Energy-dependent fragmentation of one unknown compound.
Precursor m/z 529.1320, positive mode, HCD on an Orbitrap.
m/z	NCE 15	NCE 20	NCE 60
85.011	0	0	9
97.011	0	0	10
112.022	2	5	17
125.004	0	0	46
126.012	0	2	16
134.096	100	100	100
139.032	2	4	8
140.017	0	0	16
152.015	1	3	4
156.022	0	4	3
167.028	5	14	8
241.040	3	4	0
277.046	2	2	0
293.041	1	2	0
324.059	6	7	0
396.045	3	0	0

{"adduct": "[M]+", "formula": "C23H25N6O5S2+", "smiles": "CON=C(C(=O)NC1C(=O)N2C(C(=O)O)=C(C[n+]3cccc4c3CCCC4)CSC12)c1csc(N)n1", "name": "Cefquinome"}
